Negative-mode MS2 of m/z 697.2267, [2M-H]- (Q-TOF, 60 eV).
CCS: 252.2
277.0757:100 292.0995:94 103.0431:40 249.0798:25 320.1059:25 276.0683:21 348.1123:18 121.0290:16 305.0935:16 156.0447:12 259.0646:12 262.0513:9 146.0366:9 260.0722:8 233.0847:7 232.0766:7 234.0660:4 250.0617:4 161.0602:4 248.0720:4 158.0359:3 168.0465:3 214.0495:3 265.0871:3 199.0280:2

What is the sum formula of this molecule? C18H15N5O3. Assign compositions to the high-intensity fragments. 262.0513 C16H8NO3-; 260.0722 C17H10NO2-; 248.0720 C16H10NO2-; 232.0766 C16H10NO-; 161.0602 C10H9O2-; 156.0447 C10H6NO-; 103.0431 C7H5N-. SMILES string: COc1ccc2oc(C)c(C(=O)Nc3cccc(-c4nnn[nH]4)c3)c2c1. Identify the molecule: 5-methoxy-2-methyl-N-[3-(1H-1,2,3,4-tetrazol-5-yl)phenyl]-1-benzofuran-3-carboxamide.
